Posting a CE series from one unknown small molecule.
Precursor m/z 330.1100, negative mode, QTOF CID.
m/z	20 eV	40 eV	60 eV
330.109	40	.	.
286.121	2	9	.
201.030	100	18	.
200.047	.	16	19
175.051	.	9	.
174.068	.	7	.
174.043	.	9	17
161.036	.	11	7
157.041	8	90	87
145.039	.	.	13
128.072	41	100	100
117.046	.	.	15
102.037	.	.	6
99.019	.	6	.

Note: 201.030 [C10H5N2O3-] is the top peak at low CE, replaced by 128.072 [C6H10NO2-] once the energy is high.
{"adduct": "[M-H]-", "fragments": "201.030 C10H5N2O3-, 200.047 C10H6N3O2-, 161.036 C8H5N2O2-, 157.041 C9H5N2O-, 128.072 C6H10NO2-, 117.046 C7H5N2-", "formula": "C16H17N3O5", "smiles": "CC1(C(=O)O)CCN(C(=O)Cn2c(=O)[nH]c3ccccc3c2=O)C1", "name": "1-[2-(2,4-dioxo-1,2,3,4-tetrahydroquinazolin-3-yl)acetyl]-3-methylpyrrolidine-3-carboxylic acid"}
